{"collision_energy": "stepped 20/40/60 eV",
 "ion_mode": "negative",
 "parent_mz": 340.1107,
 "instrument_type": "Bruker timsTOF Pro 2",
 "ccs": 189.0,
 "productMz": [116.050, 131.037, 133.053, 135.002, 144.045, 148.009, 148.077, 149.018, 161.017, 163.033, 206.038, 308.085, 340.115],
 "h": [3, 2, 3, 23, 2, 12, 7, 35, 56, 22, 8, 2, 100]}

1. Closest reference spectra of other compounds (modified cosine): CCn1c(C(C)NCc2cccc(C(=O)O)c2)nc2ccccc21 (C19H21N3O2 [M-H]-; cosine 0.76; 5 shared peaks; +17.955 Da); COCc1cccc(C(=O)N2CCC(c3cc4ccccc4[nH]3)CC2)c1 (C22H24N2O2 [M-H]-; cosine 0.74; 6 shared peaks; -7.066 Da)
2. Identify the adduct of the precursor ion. [M-H]-
3. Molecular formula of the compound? C18H19N3O2S
4. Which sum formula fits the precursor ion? C18H18N3O2S-
5. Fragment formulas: 206.038 C9H8N3OS-; 163.033 C8H7N2S-; 161.017 C8H5N2S-; 149.018 C7H5N2S-; 148.077 C9H10NO-; 148.009 C7H4N2S-; 133.053 C8H7NO-
6. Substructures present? amide, methoxy, benzene ring, thiophene, pyrazole
7. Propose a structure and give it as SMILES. COCc1ccccc1CNC(=O)Cn1ccc(-c2ccsc2)n1
8. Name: N-{[2-(methoxymethyl)phenyl]methyl}-2-[3-(thiophen-3-yl)-1H-pyrazol-1-yl]acetamide
